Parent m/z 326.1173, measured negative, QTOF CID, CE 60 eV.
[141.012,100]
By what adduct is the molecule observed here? [M-H]-. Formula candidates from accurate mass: C15H22FN3S2 (+2.0 ppm), C16H22ClNO4 (+2.6 ppm), C17H20F3NS (-7.0 ppm), C15H19F2N3OS (+8.8 ppm); 48 CHNOPSFCl formulas within 10 ppm. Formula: C16H22ClNO4. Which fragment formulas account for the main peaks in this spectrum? 141.012 C7H6ClO-. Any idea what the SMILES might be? Cc1c(Cl)cccc1OCC(=O)N(CCC(=O)O)CC(C)C. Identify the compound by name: 3-[2-(3-chloro-2-methylphenoxy)-N-(2-methylpropyl)acetamido]propanoic acid.
